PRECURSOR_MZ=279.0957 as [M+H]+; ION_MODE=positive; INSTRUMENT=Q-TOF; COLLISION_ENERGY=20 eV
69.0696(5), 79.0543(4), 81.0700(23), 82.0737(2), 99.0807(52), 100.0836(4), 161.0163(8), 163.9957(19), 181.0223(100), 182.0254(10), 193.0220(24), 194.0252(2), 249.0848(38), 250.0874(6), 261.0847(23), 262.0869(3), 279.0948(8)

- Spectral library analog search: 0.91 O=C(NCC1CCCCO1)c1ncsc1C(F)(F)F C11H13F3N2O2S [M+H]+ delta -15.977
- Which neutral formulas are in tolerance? C11H13F3N2O3 (+2.1 ppm), C16H19ClS (-4.2 ppm), C19H15Cl (+7.9 ppm), C9H13ClF2N6 (+9.3 ppm); 33 CHNOPSFCl formulas within 10 ppm
- Which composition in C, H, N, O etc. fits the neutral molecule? C11H13F3N2O3
- Mass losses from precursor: CH2O (formaldehyde) to 249.0848
- Assigned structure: C(CO)C1(CNC(=O)c2ncoc2C(F)(F)F)CC1
